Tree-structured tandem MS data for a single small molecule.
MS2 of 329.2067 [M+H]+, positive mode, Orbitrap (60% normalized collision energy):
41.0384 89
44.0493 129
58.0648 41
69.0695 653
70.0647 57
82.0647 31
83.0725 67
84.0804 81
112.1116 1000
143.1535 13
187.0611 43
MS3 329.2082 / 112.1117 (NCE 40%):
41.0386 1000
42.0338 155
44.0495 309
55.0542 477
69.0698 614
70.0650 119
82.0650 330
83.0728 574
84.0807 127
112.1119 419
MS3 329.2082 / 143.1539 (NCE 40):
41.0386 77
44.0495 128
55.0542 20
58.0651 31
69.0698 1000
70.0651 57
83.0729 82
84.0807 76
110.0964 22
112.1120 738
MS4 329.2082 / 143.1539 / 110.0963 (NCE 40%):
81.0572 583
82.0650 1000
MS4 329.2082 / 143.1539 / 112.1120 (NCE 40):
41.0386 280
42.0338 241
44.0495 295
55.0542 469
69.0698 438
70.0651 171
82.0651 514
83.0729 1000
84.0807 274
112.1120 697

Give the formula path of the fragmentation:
C17H25N6O+, minus C10H11N5O gives C7H14N+
C17H25N6O+, minus C9H6N4O gives C8H19N2+, minus CH7N gives C7H12N+
C17H25N6O+, minus C9H6N4O gives C8H19N2+, minus CH5N gives C7H14N+
What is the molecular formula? C17H24N6O. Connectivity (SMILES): CC1CN(C)CCC1N(C)C(=O)Nc1cnn(-c2ccccc2)n1.
